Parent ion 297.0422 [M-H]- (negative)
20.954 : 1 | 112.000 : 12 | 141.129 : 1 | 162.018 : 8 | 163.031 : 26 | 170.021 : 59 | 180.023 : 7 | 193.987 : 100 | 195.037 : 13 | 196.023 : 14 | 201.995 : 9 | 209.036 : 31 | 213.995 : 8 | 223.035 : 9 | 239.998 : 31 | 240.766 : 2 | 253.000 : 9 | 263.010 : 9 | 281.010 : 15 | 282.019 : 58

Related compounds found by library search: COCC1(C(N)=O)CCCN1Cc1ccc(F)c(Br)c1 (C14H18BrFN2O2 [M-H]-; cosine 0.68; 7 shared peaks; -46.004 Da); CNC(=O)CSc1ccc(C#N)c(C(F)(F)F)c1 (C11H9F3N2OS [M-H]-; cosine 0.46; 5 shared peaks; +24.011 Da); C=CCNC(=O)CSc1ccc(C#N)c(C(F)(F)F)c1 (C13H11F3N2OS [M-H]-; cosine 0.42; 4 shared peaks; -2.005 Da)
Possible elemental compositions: C17H6N4O2 (+1.3 ppm), C12H9F3N4S (-1.8 ppm), C13H15Cl2F3 (-2.7 ppm), C6H14ClF3N4O2S (+5.6 ppm); 60 CHNOPSFCl formulas within 10 ppm
Which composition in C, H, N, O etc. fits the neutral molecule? C12H9F3N4S
Precursor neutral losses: CH3 (a methyl radical) to 282.019
What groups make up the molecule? nitrile, thioether, benzene ring, trifluoromethyl
2D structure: Cn1cnnc1CSc1ccc(C#N)c(C(F)(F)F)c1
Which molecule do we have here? 4-{[(4-methyl-4H-1,2,4-triazol-3-yl)methyl]sulfanyl}-2-(trifluoromethyl)benzonitrile
Which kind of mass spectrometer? Bruker timsTOF Pro 2
Collision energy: 40 eV
CCS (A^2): 159.2
